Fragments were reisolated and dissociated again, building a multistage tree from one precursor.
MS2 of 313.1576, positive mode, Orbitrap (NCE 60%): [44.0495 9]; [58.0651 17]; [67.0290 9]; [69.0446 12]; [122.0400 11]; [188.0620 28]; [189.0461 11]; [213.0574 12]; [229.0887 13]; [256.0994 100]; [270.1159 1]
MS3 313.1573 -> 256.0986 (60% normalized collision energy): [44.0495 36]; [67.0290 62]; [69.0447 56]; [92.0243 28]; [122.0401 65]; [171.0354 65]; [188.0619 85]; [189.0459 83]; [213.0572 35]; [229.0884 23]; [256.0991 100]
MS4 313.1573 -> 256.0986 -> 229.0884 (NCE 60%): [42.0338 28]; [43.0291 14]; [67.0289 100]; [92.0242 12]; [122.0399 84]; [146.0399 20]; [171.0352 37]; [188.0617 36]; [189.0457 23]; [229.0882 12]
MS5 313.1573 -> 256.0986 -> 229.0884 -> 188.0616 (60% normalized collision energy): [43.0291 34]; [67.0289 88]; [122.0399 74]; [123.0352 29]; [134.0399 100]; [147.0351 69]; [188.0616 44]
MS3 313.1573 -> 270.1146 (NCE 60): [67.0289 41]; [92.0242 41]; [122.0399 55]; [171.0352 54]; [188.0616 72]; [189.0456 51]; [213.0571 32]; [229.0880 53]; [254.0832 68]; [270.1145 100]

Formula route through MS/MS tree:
C16H18FN6+ -(C3H7N)-> C13H11FN5+ -(CHN)-> C12H10FN4+ -(C2H3N)-> C10H7FN3+
C16H18FN6+ -(C2H5N)-> C14H13FN5+
- Ion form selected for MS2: [M+H]+
- Elemental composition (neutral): C16H17FN6
- Putative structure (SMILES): CN1CCN(c2nc(N)c(C#N)c(-c3ccc(F)cc3)n2)CC1
